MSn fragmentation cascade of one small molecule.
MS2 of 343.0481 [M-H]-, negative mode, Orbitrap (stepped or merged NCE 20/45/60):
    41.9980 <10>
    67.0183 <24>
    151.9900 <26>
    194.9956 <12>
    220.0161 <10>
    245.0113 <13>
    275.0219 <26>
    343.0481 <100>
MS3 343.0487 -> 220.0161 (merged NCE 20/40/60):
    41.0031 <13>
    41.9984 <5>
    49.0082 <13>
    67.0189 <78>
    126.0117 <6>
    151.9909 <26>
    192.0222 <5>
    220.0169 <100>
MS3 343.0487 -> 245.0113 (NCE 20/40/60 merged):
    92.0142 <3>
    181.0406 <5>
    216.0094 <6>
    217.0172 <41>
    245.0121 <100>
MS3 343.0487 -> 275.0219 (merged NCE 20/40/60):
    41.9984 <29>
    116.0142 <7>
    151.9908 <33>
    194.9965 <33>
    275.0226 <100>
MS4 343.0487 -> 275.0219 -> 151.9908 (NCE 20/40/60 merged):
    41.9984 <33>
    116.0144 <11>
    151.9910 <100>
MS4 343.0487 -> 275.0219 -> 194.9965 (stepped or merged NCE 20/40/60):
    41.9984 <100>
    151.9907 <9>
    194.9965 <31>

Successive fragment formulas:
C17H12ClN2O4- -(C6H5NO2)-> C11H7ClNO2-
C17H12ClN2O4- -(C5H6O2)-> C12H6ClN2O2-
C17H12ClN2O4- -(C4H4O)-> C13H8ClN2O3- -(C6H5NO2)-> C7H3ClNO-
C17H12ClN2O4- -(C4H4O)-> C13H8ClN2O3- -(C5H4O)-> C8H4ClN2O2-
FORMULA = C17H13ClN2O4
SMILES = O=C(Nc1ccc(Cl)cc1C(=O)NCc1ccco1)c1ccco1
